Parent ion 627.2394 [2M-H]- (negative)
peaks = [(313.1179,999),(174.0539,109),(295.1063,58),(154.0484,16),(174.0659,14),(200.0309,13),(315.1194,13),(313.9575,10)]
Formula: C15H17F3N2O2
Fragments: 295.1063 C15H14F3N2O-; 174.0539 C8H7F3N-
Smiles: Cc1c(NC(=O)C2CCCC(=O)N2C)cccc1C(F)(F)F
Name: 1-methyl-N-[2-methyl-3-(trifluoromethyl)phenyl]-6-oxopiperidine-2-carboxamide
Instrument: Bruker timsTOF Pro 2
Collision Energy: stepped 20/40/60 eV
Ccs: 231.1
